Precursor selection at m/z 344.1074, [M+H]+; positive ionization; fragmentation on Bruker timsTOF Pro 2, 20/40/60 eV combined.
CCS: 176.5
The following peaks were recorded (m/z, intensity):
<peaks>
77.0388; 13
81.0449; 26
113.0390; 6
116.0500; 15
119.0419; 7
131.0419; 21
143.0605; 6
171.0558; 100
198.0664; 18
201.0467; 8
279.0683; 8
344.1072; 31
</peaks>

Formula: C15H11F2N7O
Smiles: O=c1c2cnn(-c3ccccc3)c2nnn1Cc1nccn1C(F)F
